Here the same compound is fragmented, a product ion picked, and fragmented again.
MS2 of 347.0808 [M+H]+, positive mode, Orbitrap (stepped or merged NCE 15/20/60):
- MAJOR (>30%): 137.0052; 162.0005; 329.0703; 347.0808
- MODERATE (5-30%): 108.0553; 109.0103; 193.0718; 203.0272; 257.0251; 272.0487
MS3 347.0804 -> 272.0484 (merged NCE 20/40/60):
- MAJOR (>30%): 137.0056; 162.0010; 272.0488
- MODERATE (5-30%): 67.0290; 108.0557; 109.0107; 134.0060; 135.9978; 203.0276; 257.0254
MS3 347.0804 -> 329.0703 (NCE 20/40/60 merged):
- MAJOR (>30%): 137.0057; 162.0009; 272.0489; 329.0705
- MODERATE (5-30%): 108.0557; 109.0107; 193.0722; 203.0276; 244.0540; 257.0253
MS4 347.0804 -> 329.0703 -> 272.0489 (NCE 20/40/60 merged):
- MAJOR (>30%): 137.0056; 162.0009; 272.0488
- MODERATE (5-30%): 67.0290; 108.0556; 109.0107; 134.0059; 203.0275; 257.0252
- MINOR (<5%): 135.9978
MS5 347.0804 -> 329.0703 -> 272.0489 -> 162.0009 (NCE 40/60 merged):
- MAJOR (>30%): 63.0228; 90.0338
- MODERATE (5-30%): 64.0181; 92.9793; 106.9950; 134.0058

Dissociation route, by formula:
C15H15N4O4S+ -(C2H5NO2)-> C13H10N3O2S+
C15H15N4O4S+ -(H2O)-> C15H13N4O3S+ -(C2H3NO)-> C13H10N3O2S+
{"formula": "C15H14N4O4S", "name": "2-[(1,3,9-trimethyl-2,6-dioxo-2,3,6,9-tetrahydro-1H-purin-8-yl)sulfanyl]benzoic acid", "smiles": "Cn1c(=O)c2nc(Sc3ccccc3C(=O)O)n(C)c2n(C)c1=O"}
